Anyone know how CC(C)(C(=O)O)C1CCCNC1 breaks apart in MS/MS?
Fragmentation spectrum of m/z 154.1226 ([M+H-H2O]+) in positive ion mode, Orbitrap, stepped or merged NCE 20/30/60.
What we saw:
S (over 30%): 154.123 [C9H16NO+]. M (5 to 30%): 44.049 [C2H6N+], 68.049 [C4H6N+], 82.065 [C5H8N+], 83.073 [C5H9N+], 84.081 [C5H10N+], 126.128 [C8H16N+], 137.096 [C9H13O+]. W (up to 5%): 41.038 [C3H5+], 56.049 [C3H6N+], 111.080 [C7H11O+].
